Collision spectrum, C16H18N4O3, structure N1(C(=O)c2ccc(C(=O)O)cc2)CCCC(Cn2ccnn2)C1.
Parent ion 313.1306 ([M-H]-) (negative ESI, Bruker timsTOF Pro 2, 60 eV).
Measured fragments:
strong (>30%): 77.0397 [C6H5-] 102.0352 [C7H4N-] 144.0456 [C9H6NO-]
medium (5-30%): 65.9991 80.0515 [C5H6N-] 92.0499 [C6H6N-] 103.0540 106.0671 [C7H8N-] 107.0601 116.0489 119.0500 120.0447 [C7H6NO-] 131.0352 132.0433 132.0477 [C8H6NO-] 133.0756 134.0607 [C8H8NO-] 163.0884 170.0604 182.0602
